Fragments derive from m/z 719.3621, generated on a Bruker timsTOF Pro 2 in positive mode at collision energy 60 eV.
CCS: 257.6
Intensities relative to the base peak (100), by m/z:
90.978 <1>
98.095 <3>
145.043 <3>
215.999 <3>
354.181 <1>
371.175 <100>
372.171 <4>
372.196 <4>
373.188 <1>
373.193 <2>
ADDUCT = [2M+Na]+
NEUTRAL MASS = 348.1849
FORMULA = C19H25FN2O3
PRECURSOR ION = C38H50F2N4NaO6+
RDBE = 8
SMILES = NC(=O)C1(O)CCN(C(=O)C2(c3ccc(F)cc3)CCCCC2)CC1
